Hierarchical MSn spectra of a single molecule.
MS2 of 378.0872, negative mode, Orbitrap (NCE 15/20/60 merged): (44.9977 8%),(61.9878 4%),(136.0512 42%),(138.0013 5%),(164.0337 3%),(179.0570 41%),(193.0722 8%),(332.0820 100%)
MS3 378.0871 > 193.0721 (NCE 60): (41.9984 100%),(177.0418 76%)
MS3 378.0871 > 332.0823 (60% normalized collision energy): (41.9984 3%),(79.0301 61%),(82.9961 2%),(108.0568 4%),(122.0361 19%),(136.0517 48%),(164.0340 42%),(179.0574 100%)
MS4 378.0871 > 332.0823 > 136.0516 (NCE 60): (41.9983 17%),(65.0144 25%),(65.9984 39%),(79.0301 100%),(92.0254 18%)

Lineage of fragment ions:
C15H16N5O5S- -(C7H7NO3S)-> C8H9N4O2-
C15H16N5O5S- -(CH2O2)-> C14H14N5O3S-
Adduct	[M+HCOO]-
Formula	C14H15N5O3S
Smiles	c1(CNC(=O)Cn2cnc3c2c(=O)n(C)c(=O)n3C)ccsc1
